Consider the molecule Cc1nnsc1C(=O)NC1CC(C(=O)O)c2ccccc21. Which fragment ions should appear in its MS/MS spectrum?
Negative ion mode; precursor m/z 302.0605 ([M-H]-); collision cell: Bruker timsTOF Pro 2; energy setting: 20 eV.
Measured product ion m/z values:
70.9968 100
302.0609 45 C14H12N3O3S-
142.0074 20 C4H4N3OS-
230.0647 16
258.0717 11 C13H12N3OS-
196.0763 2
Collision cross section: 236.5
